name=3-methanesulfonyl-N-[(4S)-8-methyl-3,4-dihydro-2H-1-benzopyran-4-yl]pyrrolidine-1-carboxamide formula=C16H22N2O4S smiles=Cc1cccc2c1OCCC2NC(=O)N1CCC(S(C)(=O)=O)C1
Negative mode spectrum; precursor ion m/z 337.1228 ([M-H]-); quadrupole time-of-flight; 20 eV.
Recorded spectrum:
63.9627: 28 O2S- / 78.9864: 1000 CH3O2S- / 107.0511: 81 C7H7O-
148.0436: 103 C5H10NO2S- / 162.0919: 666 C10H12NO- / 188.0713: 26 C11H10NO2-
205.0978: 255 C11H13N2O2- / 309.0907: 55 C14H17N2O4S- / 337.1228: 234 C16H21N2O4S-
